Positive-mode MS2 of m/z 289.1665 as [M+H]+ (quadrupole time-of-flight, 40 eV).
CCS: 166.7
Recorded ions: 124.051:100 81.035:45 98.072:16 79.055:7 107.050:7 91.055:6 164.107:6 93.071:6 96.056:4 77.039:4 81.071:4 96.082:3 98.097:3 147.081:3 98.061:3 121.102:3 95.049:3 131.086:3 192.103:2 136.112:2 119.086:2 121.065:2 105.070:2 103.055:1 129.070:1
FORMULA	C15H20N4O2
SMILES	Cn1nccc1NC(=O)N1CCCCCC1c1ccco1
